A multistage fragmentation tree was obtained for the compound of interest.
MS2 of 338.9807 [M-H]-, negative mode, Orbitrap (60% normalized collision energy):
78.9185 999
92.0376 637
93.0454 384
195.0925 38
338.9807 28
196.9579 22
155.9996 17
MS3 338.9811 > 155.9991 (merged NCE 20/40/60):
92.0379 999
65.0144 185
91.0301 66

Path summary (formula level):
C13H12BrN2O2S- -(C8H8Br)-> C5H4N2O2S-
- Deduce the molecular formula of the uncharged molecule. C13H13BrN2O2S
- Translate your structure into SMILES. Cc1cc(Br)c(S(=O)(=O)Nc2ccncc2)cc1C
- State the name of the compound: 2-bromo-4,5-dimethyl-N-(4-pyridinyl)benzenesulfonamide
